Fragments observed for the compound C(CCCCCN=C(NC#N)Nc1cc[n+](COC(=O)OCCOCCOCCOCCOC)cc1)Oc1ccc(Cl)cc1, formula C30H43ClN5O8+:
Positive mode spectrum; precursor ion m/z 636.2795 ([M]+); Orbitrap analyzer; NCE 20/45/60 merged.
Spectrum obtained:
strong (>30%): 120.0555 [C6H6N3+] 59.0490 [C3H7O+]
medium (5-30%): 103.0752 [C5H11O2+] 95.0602 [C5H7N2+] 55.0541 [C4H7+] 330.1383 [C18H21ClN3O+] 83.0853 [C6H11+] 132.0556 [C7H6N3+]
